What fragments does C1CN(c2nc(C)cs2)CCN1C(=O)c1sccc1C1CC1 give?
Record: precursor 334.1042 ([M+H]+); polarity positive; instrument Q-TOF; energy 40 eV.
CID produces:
77.039:2 79.055:7 123.027:100[C7H7S+] 125.023:5 151.022:13[C8H7OS+]
Collision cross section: 175.1
